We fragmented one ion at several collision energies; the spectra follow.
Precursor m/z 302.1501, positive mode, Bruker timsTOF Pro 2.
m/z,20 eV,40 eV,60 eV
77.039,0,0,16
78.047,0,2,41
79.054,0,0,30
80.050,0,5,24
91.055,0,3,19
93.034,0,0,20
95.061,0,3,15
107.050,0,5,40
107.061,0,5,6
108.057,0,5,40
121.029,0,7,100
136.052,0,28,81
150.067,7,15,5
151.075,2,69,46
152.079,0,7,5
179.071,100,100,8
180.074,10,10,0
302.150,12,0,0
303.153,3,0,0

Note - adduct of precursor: [M+H]+
Can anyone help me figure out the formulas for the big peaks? 179.071 C10H11O3+, 151.075 C9H11O2+, 150.067 C7H8N3O+, 136.052 C6H6N3O+, 108.057 C5H6N3+, 107.050 C7H7O+, 95.061 C5H7N2+, 91.055 C7H7+
Determine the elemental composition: C16H19N3O3
Structure, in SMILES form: COc1cc(C)c(C(=O)N2CCc3[nH]ncc3C2)cc1OC
